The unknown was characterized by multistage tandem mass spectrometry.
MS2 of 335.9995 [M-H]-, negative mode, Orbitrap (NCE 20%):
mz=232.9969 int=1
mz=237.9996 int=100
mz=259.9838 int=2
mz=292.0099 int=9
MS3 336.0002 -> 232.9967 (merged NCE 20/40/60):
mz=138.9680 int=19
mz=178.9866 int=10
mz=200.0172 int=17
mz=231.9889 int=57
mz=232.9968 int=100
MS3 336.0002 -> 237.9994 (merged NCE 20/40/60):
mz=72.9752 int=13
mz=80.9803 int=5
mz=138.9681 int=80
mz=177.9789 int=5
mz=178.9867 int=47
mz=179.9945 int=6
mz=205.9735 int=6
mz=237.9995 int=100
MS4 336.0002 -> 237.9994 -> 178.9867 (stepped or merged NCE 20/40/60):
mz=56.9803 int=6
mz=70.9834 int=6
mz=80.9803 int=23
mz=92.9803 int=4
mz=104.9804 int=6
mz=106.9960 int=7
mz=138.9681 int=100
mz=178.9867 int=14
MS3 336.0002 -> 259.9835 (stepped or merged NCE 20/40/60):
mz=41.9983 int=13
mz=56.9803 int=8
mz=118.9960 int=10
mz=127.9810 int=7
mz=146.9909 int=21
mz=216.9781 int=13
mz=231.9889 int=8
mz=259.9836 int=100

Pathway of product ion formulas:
C14H10NO5S2- -(C3H3O4)-> C11H7NOS2-
C14H10NO5S2- -(C4H2O3)-> C10H8NO2S2- -(C2H3O2)-> C8H5NS2-
C14H10NO5S2- -(C2H4O3)-> C12H6NO2S2-
Question: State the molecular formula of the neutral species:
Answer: C14H11NO5S2
Question: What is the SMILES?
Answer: COC(=O)c1sc(-c2cccs2)cc1NC(=O)C=CC(=O)O
